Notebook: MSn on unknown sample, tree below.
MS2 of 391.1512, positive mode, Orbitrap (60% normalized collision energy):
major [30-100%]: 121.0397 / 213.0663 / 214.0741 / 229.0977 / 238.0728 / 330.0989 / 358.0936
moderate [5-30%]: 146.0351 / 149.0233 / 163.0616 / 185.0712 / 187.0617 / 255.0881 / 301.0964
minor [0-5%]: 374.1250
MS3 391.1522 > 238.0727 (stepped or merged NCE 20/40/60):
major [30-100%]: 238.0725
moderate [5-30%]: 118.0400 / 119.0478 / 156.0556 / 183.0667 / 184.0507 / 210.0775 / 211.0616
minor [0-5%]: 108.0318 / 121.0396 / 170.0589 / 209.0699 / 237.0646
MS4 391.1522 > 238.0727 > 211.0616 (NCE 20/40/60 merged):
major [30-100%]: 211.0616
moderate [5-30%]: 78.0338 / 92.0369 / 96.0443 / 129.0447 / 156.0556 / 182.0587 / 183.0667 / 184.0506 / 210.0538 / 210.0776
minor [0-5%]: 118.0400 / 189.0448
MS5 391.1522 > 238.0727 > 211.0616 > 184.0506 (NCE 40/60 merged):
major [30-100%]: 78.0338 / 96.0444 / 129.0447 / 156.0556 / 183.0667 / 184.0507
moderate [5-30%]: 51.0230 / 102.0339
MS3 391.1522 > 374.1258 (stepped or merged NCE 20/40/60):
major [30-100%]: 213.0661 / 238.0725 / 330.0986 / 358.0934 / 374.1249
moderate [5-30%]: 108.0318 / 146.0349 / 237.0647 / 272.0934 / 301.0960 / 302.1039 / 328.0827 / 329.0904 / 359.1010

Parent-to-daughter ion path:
C20H19N6O3+ -(C8H11NO2)-> C12H8N5O+ -(CHN)-> C11H7N4O+ -(CHN)-> C10H6N3O+
C20H19N6O3+ -(H3N)-> C20H16N5O3+
The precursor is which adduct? [M+H]+. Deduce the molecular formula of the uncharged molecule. C20H18N6O3. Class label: Diazines / Pyrimidines and pyrimidine derivatives. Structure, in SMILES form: COc1ccc(-c2cc3nccn3c(Nc3ncccc3C(N)=O)n2)cc1OC. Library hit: BAY 61-3606.
